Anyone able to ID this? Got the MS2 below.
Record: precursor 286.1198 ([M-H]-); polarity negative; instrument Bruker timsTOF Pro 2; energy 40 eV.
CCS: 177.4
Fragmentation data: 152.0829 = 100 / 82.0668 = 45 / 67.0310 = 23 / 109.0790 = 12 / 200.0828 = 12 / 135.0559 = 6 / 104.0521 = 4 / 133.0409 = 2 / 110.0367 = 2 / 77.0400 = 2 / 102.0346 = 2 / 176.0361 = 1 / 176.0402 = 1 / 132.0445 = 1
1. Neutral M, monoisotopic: 287.1270
2. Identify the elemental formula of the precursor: C15H16N3O3-
3. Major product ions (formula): 109.0790 C6H9N2-; 104.0521 C7H6N-; 67.0310 C3H3N2-
4. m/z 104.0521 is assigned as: C7H6N-
5. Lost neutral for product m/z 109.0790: C9H7NO3
6. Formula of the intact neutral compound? C15H17N3O3
7. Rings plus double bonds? 9
8. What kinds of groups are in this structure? carboxylic acid, amide, benzene ring, pyrazole
9. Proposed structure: N(Cc1cccc(C(=O)O)c1)C(=O)c1ccnn1CCC
